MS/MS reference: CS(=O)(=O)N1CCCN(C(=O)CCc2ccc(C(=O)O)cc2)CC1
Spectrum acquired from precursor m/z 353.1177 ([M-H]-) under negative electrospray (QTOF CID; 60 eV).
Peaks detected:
strong (>30%): 93.9959 [CH4NO2S-] 78.9850 [CH3O2S-] 160.0777 [C10H10NO-]
medium (5-30%): 120.0117 [C3H6NO2S-] 104.9877 [C2H3NO2S-]
